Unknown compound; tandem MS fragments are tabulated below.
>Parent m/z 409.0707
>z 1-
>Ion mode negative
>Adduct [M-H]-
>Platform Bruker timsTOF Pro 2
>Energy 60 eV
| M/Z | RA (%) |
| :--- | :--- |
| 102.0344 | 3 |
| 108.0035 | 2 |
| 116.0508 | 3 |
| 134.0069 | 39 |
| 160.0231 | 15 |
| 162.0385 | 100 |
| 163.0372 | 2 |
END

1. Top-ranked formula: C18H19FN2O4S2
2. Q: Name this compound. N-[2-(1,3-benzothiazol-2-yl)propyl]-2-fluoro-4,5-dimethoxybenzene-1-sulfonamide
3. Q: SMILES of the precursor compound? COc1cc(F)c(S(=O)(=O)NCC(C)c2nc3ccccc3s2)cc1OC
